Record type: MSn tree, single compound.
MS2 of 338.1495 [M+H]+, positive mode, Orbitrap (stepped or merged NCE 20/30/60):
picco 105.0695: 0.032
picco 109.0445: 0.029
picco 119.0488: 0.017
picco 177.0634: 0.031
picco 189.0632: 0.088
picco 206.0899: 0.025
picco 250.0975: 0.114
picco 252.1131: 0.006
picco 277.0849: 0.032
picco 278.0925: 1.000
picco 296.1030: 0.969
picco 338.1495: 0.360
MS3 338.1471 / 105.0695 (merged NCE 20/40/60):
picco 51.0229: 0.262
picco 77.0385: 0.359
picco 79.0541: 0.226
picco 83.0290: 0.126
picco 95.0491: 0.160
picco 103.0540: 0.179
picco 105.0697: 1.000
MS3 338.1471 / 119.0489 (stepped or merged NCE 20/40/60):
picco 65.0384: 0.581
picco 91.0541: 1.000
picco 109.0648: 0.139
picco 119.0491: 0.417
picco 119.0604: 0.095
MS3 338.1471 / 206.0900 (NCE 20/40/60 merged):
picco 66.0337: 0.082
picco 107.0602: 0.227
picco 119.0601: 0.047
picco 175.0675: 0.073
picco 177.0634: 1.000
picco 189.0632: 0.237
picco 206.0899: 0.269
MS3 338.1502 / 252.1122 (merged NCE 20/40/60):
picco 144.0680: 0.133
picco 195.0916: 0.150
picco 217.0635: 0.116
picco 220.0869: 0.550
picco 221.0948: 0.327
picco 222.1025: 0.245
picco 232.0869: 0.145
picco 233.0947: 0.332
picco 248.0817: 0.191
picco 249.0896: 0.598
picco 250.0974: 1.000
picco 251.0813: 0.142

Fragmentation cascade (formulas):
C19H20N3O3+, minus C4H6O2 gives C15H14N3O+
1. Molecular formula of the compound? C19H19N3O3
2. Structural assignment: Cc1ccc2c(Nc3ccc(O)cc3)c(C(=O)OC(C)C)cnc2n1
3. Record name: PROPAN-2-YL 4-[(4-HYDROXYPHENYL)AMINO]-7-METHYL-1,8-NAPHTHYRIDINE-3-CARBOXYLATE
